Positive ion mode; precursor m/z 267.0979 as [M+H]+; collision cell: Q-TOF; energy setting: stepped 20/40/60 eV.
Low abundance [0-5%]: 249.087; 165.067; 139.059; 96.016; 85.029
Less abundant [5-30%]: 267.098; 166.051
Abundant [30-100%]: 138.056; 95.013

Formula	C12H14N2O5
Fragments	166.051 C8H8NO3+, 138.056 C7H8NO2+, 95.013 C5H3O2+
Smiles	CC(NC(=O)c1ccco1)C(=O)NC1COC(=O)C1
